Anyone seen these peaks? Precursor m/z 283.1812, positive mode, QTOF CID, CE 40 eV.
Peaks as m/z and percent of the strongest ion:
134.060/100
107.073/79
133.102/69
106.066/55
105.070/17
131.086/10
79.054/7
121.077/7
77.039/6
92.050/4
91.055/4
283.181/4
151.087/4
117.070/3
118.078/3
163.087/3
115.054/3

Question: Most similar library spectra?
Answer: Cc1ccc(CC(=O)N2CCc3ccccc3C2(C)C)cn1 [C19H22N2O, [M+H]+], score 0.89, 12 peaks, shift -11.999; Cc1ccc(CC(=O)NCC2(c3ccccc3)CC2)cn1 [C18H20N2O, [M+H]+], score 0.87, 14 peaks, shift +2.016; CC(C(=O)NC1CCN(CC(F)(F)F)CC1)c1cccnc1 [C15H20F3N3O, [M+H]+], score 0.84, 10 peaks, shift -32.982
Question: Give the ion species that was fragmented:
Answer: [M+H]+
Question: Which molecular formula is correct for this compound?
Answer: C18H22N2O
Question: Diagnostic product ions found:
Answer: 91.055 = benzyl/tropylium; 77.039 = phenyl
Question: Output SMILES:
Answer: Cc1cc(C)cc(CCNC(=O)Cc2ccc(C)nc2)c1
